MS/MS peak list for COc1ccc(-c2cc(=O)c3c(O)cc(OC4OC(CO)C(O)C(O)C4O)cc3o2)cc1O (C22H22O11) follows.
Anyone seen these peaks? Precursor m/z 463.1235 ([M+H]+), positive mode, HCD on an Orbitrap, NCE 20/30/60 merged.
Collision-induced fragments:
Ion m/z             Relative intensity  assignment
258.052             5                   C14H10O5+
286.047             48                  C15H10O6+
301.071             100                 C16H13O6+
463.124             3                   C22H23O11+
